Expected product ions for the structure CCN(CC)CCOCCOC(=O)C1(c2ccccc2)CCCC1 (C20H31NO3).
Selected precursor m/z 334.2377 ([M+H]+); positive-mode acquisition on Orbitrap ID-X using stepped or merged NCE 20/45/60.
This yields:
334.238:70[C20H32NO3+] 217.123:3[C14H17O2+] 145.101:16[C11H13+] 100.112:100[C6H14N+] 91.054:21[C7H7+] 73.028:8[C3H5O2+] 72.081:35[C4H10N+] 67.054:4[C5H7+] 44.049:23[C2H6N+]
